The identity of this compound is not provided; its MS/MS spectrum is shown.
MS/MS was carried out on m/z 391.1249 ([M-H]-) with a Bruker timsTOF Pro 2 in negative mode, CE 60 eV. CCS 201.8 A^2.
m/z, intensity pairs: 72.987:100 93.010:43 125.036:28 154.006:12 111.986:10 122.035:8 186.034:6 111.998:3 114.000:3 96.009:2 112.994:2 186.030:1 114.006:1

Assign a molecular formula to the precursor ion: C18H20FN4O3S-. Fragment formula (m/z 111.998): C3H2N3S-. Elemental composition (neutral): C18H21FN4O3S. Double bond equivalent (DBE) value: 10. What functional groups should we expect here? ester; methoxy; urea; benzene ring; aryl fluoride. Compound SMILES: COC(=O)CCc1nnc(NC(=O)NC2(c3ccc(F)cc3)CCCC2)s1.
